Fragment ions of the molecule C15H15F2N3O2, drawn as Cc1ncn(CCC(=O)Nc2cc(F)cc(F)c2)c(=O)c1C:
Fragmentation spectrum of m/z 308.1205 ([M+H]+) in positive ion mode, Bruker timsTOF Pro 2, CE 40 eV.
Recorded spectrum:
125.072 | 100
156.026 | 58
128.032 | 32
98.061 | 12
184.057 | 11
156.063 | 6
179.082 | 6
130.047 | 4
142.047 | 3
113.021 | 2
107.061 | 2
CCS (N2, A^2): 174.3
